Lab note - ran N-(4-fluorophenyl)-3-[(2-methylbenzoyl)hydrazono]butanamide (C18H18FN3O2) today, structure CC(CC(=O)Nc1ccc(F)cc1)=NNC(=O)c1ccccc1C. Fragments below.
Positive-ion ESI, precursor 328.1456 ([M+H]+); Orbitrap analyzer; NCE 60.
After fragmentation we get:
MZ: 119.0487, 91.0538, 109.0643, 192.0929, 107.0487, 124.0551, 110.0396
norm. int.: 100, 48, 18, 3, 2, 2, 2
